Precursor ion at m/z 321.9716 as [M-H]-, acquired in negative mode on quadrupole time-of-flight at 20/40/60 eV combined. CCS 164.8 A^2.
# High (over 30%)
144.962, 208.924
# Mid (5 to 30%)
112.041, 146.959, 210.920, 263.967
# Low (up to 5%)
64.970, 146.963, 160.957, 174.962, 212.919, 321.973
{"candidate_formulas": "C11H11Cl2NO4S (+0.9 ppm), C7H15ClNO5PS2 (-9.0 ppm), C14H2F4NO2P (+9.1 ppm); 76 CHNOPSFCl formulas within 10 ppm", "formula": "C11H11Cl2NO4S", "precursor_ion": "C11H10Cl2NO4S-", "smiles": "C=CCN(CC(=O)O)S(=O)(=O)c1cccc(Cl)c1Cl"}
